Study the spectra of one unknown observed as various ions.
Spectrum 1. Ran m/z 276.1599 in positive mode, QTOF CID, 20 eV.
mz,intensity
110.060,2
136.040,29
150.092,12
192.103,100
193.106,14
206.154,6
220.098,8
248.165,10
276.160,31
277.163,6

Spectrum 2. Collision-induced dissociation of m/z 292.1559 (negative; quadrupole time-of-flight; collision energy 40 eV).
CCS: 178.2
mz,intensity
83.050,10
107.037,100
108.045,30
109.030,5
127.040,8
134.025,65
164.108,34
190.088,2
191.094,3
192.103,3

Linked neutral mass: 293.1632 from 276.1599 as [M+H-H2O]+; 293.1632 from 292.1559 as [M-H]-
What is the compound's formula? C16H23NO4. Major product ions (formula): from the [M-H]- precursor, 164.108 C10H14NO-, 134.025 C7H4NO2-, 108.045 C6H6NO-, 107.037 C6H5NO-, 83.050 C5H7O-. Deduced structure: CCC(C)Oc1cccc(NC(=O)CC(C)(C)C(=O)O)c1.
